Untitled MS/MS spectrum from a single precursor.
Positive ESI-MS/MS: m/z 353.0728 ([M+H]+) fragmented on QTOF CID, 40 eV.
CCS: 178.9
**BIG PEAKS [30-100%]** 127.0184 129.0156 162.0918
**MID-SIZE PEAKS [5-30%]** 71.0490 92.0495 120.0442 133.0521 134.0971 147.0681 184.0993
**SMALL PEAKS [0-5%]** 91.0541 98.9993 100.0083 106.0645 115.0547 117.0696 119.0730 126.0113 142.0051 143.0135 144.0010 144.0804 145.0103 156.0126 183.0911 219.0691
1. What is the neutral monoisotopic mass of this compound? 352.0648
2. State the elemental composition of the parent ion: C16H18ClN2O3S+
3. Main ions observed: 162.0918 C10H12NO+, 156.0126 C6H6NO2S+, 134.0971 C9H12N+, 127.0184 C9H3O+, 126.0113 C6H5ClN+, 120.0442 C7H6NO+, 92.0495 C6H6N+, 71.0490 C4H7O+
4. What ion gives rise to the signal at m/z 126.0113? C6H5ClN+
5. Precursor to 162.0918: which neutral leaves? C6H6ClNO2S
6. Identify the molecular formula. C16H17ClN2O3S
7. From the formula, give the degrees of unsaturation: 9
8. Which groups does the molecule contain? amide, aniline nitrogen, sulfonamide, benzene ring, aryl chloride
9. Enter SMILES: CCCC(=O)Nc1cccc(S(=O)(=O)Nc2cccc(Cl)c2)c1
